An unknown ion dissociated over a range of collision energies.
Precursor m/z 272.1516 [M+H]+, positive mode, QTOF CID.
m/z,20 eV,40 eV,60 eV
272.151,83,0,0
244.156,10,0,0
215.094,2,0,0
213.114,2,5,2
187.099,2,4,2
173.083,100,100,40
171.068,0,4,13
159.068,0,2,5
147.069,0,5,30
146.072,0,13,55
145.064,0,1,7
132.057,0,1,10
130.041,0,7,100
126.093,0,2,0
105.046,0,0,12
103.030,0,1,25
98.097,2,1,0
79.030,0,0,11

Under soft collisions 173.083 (C9H9N4+) leads; under hard collisions 130.041 (C7H4N3+) leads.
Note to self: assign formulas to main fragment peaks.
244.156 C13H18N5+, 173.083 C9H9N4+, 171.068 C9H7N4+, 147.069 C7H7N4+, 132.057 C7H6N3+, 130.041 C7H4N3+, 105.046 C6H5N2+, 79.030 C4H3N2+
Best-fit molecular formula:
C14H17N5O
What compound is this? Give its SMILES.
c12ccc(N3CCN(C)C(=O)C3CC)nc1nccn2
